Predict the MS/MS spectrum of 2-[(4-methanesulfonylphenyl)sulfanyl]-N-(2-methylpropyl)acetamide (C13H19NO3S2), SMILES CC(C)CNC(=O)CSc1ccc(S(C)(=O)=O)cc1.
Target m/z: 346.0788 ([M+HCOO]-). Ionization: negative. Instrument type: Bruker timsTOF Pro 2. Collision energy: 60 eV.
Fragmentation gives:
large (over 30%): 78.9852 [CH3O2S-], 122.0194 [C7H6S-], 123.9985 [C6H4OS-], 139.9939 [C6H4O2S-], 155.0174 [C7H7O2S-]. medium (5 to 30%): 63.9624 [O2S-], 108.0046 [C6H4S-], 137.0079 [C7H5OS-], 171.9647 [C6H4O2S2-], 171.9688, 186.9914 [C7H7O2S2-]. small (up to 5%): 185.9794.
CCS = 175.0
